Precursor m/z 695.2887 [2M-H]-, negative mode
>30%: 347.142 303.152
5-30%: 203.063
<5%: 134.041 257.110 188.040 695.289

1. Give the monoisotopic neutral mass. 348.1485
2. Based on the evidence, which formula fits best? C18H21FN2O4
3. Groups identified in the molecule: carboxylic acid, amide, benzene ring, indole, aryl fluoride
4. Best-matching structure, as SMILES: CCOC1CC(NC(=O)c2cc3cc(F)ccc3[nH]2)(C(=O)O)C1(C)C
5. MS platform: Bruker timsTOF Pro 2
6. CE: 20/40/60 eV combined
7. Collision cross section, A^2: 267.8
